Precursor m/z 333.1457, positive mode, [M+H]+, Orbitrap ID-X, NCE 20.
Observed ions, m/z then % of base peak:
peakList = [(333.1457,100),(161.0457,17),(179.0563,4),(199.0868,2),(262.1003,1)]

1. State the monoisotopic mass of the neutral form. 332.1386
2. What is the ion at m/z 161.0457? C7H5N4O+
3. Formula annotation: C18H16N6O
4. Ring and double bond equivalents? 14
5. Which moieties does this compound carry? amide; benzene ring; imidazole; pyrazole; pyrimidine
6. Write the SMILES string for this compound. Cc1cc(C)n(-c2ccc(C(=O)Nc3cn4cccnc4n3)cc2)n1
